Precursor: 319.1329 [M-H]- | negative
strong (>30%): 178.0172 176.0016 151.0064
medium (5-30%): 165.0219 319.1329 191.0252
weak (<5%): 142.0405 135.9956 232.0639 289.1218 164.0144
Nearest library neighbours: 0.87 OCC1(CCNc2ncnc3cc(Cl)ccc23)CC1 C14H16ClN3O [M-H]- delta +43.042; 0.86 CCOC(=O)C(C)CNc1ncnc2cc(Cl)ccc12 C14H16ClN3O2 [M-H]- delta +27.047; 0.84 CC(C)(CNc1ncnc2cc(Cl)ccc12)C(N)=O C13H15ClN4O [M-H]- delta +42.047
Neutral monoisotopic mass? 320.1404
Formula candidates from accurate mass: C15H21N4O2P (-0.1 ppm), C16H21ClN4O (-0.7 ppm), C8H23Cl2FN8 (-1.6 ppm); 21 CHNOPSFCl formulas within 5 ppm
What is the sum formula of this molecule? C16H21ClN4O
What's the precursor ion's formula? C16H20ClN4O-
Note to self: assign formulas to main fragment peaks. 178.0172 C8H5ClN3-; 176.0016 C8H3ClN3-; 165.0219 C8H6ClN2-
How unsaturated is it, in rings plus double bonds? 8
SMILES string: N(CCCCN1CCOCC1)c1ncnc2cc(Cl)ccc12
What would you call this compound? 7-chloro-N-(4-morpholin-4-ylbutyl)quinazolin-4-amine
MS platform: Orbitrap ID-X
Which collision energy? NCE 60
